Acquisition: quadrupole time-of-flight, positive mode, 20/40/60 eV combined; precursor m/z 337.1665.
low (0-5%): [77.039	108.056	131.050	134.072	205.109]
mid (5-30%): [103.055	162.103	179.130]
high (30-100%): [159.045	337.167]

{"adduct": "[M+H]+", "neutral_mass": "336.1586", "candidate_formulas": "C13H26Cl2N6 (-1.1 ppm), C19H20N4O2 (+1.8 ppm), C16H30ClO3P (-8.6 ppm); 44 CHNOPSFCl formulas within 10 ppm", "formula": "C19H20N4O2", "diagnostic_ions": "77.039 = phenyl", "smiles": "Cc1oc2ccccc2c1C(=O)NC1CCCN(c2cccnn2)C1"}
